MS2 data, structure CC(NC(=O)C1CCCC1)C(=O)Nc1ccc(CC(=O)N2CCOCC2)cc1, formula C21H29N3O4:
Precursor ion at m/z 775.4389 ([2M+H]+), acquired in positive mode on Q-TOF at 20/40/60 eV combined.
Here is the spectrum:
140.108 (0.11) = C8H14NO+
168.103 (0.20) = C9H14NO2+
221.129 (1.00) = C12H17N2O2+
388.223 (0.55) = C21H30N3O4+
CCS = 284.4
